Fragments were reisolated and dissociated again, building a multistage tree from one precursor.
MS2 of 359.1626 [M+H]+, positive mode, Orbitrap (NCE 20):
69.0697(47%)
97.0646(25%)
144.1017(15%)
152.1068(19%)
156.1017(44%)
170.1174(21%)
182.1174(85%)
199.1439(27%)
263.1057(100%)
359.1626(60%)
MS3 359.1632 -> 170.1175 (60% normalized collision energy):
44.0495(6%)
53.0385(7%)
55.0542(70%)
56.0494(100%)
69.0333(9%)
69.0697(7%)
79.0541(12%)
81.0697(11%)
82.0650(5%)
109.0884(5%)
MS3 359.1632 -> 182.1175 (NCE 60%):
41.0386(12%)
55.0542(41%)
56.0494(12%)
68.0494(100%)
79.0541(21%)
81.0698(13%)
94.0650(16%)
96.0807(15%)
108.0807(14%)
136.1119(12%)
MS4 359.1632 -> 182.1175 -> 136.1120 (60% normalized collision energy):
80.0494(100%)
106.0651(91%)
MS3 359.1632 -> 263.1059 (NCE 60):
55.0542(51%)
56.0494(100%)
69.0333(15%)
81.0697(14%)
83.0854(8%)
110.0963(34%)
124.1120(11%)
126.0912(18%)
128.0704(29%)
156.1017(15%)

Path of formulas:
C16H27N2O5S+ -(C6H8O)-> C10H19N2O4S+
1. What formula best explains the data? C16H26N2O5S
2. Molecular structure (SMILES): CCC1C(C(=O)O)CCN1S(=O)(=O)C1CN(C(=O)C2CCCC2)C1
